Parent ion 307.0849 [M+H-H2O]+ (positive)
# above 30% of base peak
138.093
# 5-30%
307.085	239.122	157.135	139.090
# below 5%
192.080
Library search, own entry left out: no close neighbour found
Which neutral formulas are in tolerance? C15H17ClN2O4 (+1.6 ppm), C14H17F4O2P (-6.3 ppm), C6H16ClF3N8S (+7.0 ppm); 73 CHNOPSFCl formulas within 10 ppm
Proposed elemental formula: C15H17ClN2O4
Ion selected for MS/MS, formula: C15H16ClN2O3+
Fragment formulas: 138.093 C8H12NO+
Annotation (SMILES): O=C(CCn1c(=O)oc2cc(Cl)ccc21)N(CCO)C1CC1
MS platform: Bruker timsTOF Pro 2
CE: 20 eV
Collision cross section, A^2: 167.4
